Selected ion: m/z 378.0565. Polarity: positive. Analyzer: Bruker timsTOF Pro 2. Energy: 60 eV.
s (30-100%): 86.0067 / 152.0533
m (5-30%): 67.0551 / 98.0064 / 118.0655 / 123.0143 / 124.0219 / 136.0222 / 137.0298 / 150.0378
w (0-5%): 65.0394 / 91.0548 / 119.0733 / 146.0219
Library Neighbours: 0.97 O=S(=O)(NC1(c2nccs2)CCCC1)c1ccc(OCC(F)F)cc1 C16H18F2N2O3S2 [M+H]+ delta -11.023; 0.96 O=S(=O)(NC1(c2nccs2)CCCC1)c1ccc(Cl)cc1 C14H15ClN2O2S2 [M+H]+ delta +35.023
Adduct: [M+H]+
Formula: C14H14F3N3O2S2
Groups: sulfonamide; pyridine; thiazole; trifluoromethyl
Smiles: C1CCC(NS(=O)(=O)c2ccc(C(F)(F)F)nc2)(c2nccs2)C1
